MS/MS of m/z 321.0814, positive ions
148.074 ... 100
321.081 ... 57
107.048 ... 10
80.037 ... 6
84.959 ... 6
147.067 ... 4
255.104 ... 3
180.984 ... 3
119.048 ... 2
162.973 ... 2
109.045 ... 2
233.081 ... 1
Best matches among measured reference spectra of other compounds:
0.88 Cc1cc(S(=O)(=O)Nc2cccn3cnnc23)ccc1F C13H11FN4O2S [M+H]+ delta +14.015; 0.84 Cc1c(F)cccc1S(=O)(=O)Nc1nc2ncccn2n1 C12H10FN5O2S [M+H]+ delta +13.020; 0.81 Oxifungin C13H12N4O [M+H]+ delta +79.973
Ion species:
[M+H]+
What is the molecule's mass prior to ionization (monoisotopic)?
320.0743
Based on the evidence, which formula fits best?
C14H13FN4O2S
What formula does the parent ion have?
C14H14FN4O2S+
Major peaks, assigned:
148.074 C7H8N4+; 147.067 C7H7N4+
How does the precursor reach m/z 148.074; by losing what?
C7H6FO2S
Groups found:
sulfonamide; benzene ring; pyridine; aryl fluoride
Molecular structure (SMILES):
Cc1nc2c(NS(=O)(=O)c3ccc(F)c(C)c3)cccn2n1
Chemical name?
4-FLUORO-3-METHYL-N-{2-METHYL-[1,2,4]TRIAZOLO[1,5-A]PYRIDIN-8-YL}BENZENE-1-SULFONAMIDE
Which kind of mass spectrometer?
Orbitrap ID-X
Collision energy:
NCE 20/30/60 merged
